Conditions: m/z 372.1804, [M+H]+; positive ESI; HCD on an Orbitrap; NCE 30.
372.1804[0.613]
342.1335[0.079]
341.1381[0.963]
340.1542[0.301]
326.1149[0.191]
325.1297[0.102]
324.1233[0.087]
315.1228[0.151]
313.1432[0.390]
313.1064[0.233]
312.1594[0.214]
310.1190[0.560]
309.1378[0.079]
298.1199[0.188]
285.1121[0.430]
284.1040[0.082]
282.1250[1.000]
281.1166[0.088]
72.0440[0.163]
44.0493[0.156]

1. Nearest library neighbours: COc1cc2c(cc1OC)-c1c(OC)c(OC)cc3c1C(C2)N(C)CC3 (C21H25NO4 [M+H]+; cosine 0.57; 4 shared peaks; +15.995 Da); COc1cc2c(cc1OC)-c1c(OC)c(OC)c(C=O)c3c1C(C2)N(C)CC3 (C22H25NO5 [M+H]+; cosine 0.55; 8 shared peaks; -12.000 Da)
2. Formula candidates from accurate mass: C21H25NO5 (-0.4 ppm), C22H26FNOS (+3.3 ppm), C12H24F3N7OS (+4.3 ppm); 28 CHNOPSFCl formulas within 5 ppm
3. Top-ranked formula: C21H25NO5
4. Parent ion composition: C21H26NO5+
5. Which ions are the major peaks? 341.1381 C20H21O5+, 340.1542 C20H22NO4+, 313.1432 C19H21O4+, 313.1064 C18H17O5+, 312.1594 C19H22NO3+, 310.1190 C19H18O4+, 285.1121 C17H17O4+, 282.1250 C18H18O3+
6. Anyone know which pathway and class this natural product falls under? Alkaloids / Tyrosine alkaloids
7. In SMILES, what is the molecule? CNC1CCc2cc(OC)c(OC)c(OC)c2-c2ccc(OC)c(=O)cc21
8. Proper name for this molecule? Demecolcine
